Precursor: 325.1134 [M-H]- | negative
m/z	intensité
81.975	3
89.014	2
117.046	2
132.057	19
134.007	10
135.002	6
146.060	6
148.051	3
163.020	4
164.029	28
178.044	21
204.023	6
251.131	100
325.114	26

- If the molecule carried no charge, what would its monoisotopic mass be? 326.1201
- Formula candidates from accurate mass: C18H24Cl2O (+0.8 ppm), C17H18N4OS (+1.7 ppm), C9H22N6O3S2 (+3.7 ppm), C16H23ClN2OS (-3.9 ppm), C21H20ClF (-9.4 ppm); 54 CHNOPSFCl formulas within 10 ppm
- What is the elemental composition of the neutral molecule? C17H18N4OS
- Total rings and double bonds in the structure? 11
- SMILES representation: Cc1cccc(CNC(=O)CSc2nnc(C)c(C)c2C#N)c1
- MS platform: Bruker timsTOF Pro 2
- Which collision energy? stepped 20/40/60 eV
- CCS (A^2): 175.5
